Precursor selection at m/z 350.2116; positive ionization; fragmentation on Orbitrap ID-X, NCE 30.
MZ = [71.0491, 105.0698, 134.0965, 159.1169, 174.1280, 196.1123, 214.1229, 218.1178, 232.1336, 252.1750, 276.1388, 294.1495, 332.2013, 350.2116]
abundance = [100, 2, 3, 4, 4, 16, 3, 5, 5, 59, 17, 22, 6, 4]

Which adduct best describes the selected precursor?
[M+H]+
Enter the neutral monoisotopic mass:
349.2042
What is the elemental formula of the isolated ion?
C23H28NO2+
Assign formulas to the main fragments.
294.1495 C19H20NO2+; 252.1750 C18H22N+; 71.0491 C4H7O+
Assign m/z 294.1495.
C19H20NO2+
Identify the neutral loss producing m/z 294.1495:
C4H8
Composition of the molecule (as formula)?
C23H27NO2
Unsaturation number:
11
Which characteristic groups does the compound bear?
amide; benzene ring
Structural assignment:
c1cccc(C2(C)CC(C)(C)N(C(=O)C3CCCO3)c3ccccc32)c1
Any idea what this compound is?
2,2,4-trimethyl-4-phenyl-1-(tetrahydro-2-furanylcarbonyl)-1,2,3,4-tetrahydroquinoline
